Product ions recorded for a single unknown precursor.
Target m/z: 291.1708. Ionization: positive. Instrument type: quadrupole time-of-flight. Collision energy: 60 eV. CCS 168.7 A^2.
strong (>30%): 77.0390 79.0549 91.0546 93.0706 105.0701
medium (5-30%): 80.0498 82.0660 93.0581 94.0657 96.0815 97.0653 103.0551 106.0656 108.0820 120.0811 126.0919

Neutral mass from [M+H]+: 291.1708 - 1.0073 = 290.1635 Da.
Within 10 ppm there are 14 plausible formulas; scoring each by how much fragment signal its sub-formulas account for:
C9H22N8OS -0.7 ppm, 98%
C16H22N2O3 +1.7 ppm, 100%
C10H23N6O2P +5.2 ppm, 98%
The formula C16H22N2O3 best accounts for the observed fragments, at +1.7 ppm and RDBE 7.
Product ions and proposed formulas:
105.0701 C8H9+, loss of C8H14N2O3
93.0706 C7H9+, loss of C9H14N2O3
91.0546 C7H7+, loss of C9H16N2O3; benzyl/tropylium
79.0549 C6H7+, loss of C10H16N2O3
77.0390 C6H5+, loss of C10H18N2O3; phenyl
Observed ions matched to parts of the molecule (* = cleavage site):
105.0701 *Cc1ccccc1C*
79.0549 *c1ccccc1*
77.0390 *c1ccccc1*
Best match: (3aS,7aS)-N-{[2-(hydroxymethyl)phenyl]methyl}-octahydropyrano[3,4-c]pyrrole-7a-carboxamide (C16H22N2O3), SMILES O=C(NCc1ccccc1CO)C12CCOCC1CNC2
Be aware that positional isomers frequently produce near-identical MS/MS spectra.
